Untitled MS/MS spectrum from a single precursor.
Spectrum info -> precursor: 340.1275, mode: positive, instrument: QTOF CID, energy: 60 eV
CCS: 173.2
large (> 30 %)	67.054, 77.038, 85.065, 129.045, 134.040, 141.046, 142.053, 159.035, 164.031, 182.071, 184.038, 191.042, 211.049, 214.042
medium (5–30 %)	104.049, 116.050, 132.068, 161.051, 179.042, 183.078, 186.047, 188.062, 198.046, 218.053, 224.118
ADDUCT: [M+H]+
FORMULA: C16H16F3N3O2
SMILES: CC1CCC(C(=O)Nc2cnn(-c3ccccc3)c2C(F)(F)F)O1
